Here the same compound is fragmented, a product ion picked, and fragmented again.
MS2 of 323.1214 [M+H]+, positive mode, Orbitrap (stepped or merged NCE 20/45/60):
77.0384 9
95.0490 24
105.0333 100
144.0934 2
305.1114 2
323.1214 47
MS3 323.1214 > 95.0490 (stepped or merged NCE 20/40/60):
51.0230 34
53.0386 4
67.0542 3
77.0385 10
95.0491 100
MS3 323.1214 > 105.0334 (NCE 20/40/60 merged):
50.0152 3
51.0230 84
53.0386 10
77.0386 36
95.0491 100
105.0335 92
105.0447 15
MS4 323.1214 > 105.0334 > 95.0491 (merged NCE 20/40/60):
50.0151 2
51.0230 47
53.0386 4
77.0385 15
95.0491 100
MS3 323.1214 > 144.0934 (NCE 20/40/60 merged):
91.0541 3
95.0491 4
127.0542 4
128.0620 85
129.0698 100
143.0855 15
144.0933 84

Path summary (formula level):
C19H19N2OS+ -(C12H14N2S)-> C7H5O+
Formula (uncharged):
C19H18N2OS
Output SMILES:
Cc1cc(C)c(-c2csc(NC(=O)c3ccccc3)n2)c(C)c1
Name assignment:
INH6
